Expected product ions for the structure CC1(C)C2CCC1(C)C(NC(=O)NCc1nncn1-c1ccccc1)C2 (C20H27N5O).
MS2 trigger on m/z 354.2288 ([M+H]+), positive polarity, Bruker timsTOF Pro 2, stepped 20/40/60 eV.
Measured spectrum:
+++ (over 30%): 146.072 [C8H8N3+] 175.099 [C9H11N4+]
++ (5 to 30%): 131.061 158.072 [C9H8N3+] 201.078 [C10H9N4O+] 354.230 [C20H28N5O+]
+ (up to 5%): 77.039 [C6H5+]
